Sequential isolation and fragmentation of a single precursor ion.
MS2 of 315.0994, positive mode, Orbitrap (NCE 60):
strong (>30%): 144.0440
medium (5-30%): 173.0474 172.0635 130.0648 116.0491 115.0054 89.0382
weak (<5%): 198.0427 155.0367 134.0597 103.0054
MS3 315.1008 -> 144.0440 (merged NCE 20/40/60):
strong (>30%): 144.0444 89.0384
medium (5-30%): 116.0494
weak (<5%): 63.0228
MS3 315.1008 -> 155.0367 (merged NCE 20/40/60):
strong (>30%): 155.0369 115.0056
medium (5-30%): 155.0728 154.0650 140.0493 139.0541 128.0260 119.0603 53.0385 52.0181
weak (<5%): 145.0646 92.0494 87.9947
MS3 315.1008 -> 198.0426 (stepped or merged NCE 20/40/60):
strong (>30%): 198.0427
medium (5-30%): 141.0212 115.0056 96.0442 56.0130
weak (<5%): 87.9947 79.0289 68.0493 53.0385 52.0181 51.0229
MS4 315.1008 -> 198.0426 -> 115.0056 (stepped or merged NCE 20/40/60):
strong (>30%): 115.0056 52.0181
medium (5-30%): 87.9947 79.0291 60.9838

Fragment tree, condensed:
C16H16ClN4O+ -(C7H10ClN3)-> C9H6NO+
C16H16ClN4O+ -(C9H8N2O)-> C7H8ClN2+
C16H16ClN4O+ -(C8H7N)-> C8H9ClN3O+ -(C4H5NO)-> C4H4ClN2+
{"adduct": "[M+H]+", "formula": "C16H15ClN4O", "smiles": "O=C(c1cc2ccccc2[nH]1)N1CC(Cn2cc(Cl)cn2)C1"}
